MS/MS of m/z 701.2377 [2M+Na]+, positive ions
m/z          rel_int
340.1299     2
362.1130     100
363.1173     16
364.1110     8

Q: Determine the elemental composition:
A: C17H22ClNO4
Q: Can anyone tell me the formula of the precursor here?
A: C34H44Cl2N2NaO8+
Q: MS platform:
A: Bruker timsTOF Pro 2
Q: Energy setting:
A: 40 eV
Q: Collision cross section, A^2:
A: 250.5
